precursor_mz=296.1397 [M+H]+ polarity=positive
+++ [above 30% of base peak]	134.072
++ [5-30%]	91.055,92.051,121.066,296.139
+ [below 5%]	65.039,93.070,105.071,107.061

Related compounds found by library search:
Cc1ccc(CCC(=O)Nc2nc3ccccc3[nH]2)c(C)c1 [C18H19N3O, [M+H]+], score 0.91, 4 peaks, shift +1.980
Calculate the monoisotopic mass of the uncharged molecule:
295.1321
Determine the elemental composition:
C17H17N3O2
Q: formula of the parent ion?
C17H18N3O2+
Which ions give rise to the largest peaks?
134.072 C7H8N3+, 121.066 C8H9O+, 91.055 C7H7+
Assigned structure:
c1cccc(OC)c1CCC(=O)Nc1nc2ccccc2[nH]1
MS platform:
Bruker timsTOF Pro 2
Energy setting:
stepped 20/40/60 eV
CCS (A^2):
167.3
